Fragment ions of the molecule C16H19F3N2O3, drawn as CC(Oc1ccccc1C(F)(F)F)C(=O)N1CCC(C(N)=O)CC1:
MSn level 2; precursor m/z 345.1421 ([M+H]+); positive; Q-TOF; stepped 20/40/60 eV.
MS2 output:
High (> 30 %): m/z 82.0652 [C5H8N+]; 297.1410 [C15H19F2N2O2+]; 325.1363 [C16H19F2N2O3+]
Mid (5–30 %): m/z 84.0807 [C5H10N+]; 112.0760 [C6H10NO+]; 127.0872 [C6H11N2O+]; 138.0919 [C8H12NO+]; 143.0307 [C7H5F2O+]; 149.0401 [C9H6FO+]; 155.1184 [C8H15N2O+]; 189.0525 [C9H8F3O+]; 345.1425 [C16H20F3N2O3+]
